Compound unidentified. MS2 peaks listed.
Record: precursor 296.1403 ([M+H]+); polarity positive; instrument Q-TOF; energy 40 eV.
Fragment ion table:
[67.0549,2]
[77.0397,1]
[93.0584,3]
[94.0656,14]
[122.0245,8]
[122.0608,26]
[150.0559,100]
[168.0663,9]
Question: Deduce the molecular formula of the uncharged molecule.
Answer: C17H17N3O2
Question: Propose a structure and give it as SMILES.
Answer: CCc1ccc(-c2noc(-c3coc(C4CCC4)n3)n2)cc1
